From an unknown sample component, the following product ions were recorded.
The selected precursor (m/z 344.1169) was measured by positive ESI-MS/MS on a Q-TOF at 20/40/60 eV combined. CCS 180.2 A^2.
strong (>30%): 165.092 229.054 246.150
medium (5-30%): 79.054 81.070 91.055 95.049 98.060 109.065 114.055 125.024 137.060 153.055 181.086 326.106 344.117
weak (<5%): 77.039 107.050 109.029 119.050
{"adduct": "[M+H]+", "fragments": "326.106 C15H20NO5S+, 229.054 C10H13O4S+, 165.092 C10H13O2+, 137.060 C8H9O2+, 114.055 C5H8NO2+, 109.065 C7H9O+, 98.060 C5H8NO+, 91.055 C7H7+", "neutral_losses": "H2O (water) to 326.106", "formula": "C15H21NO6S", "groups": "carboxylic acid; sulfonamide; benzene ring; pyrrolidine", "smiles": "CCOc1ccc(S(=O)(=O)N2CCC(C(=O)O)C2)cc1OCC"}
